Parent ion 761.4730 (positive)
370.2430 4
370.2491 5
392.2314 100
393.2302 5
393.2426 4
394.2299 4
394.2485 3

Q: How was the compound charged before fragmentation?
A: [2M+Na]+
Q: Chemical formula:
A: C22H31N3O2
Q: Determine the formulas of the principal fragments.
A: 392.2314 C22H31N3NaO2+
Q: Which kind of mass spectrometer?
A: Bruker timsTOF Pro 2
Q: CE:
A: 40 eV
Q: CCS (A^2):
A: 276.0
